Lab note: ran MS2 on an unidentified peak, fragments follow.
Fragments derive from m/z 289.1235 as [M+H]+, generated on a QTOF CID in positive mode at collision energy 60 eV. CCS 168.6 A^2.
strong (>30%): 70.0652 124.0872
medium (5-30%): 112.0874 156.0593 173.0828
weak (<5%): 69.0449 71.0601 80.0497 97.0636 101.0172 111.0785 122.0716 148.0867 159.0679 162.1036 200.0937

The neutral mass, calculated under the [M+H]+ assumption, is 289.1235 - 1.0073 = 288.1162 Da.
There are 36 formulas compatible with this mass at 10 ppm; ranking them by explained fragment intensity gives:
C13H16N6S +1.8 ppm, 100%
C12H21ClN4S -4.6 ppm, 95%
C15H17ClN4 +7.1 ppm, 95%
In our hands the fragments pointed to C13H16N6S: +1.8 ppm, RDBE 9.
Proposed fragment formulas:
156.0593 C6H10N3S+, loss of C7H7N3
124.0872 C6H10N3+, loss of C7H7N3S
112.0874 C5H10N3+, loss of C8H7N3S
97.0636 C4H7N3+, loss of C9H10N3S
Substructure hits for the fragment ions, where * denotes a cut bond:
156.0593 *SCc1nnc(CC)n1C
124.0872 *Cc1nnc(CC)n1C
112.0874 *c1nnc(CC)n1C
The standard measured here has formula C13H16N6S and structure CCc1nnc(CSc2nnc(C)c(C)c2C#N)n1C.
